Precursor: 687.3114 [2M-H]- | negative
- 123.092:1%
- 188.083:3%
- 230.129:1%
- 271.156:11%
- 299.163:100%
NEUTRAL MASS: 344.1597
FORMULA: C16H20N6O3
FRAGMENTS: 299.163 C15H19N6O-, 188.083 C10H10N3O-
GROUPS: carboxylic acid; amide; piperidine; pyrazole
SMILES: Cn1cc(C2CC2C(=O)N2CCCC(n3cc(C(=O)O)nn3)C2)cn1
INSTRUMENT: Bruker timsTOF Pro 2
COLLISION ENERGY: 40 eV
CCS: 254.8
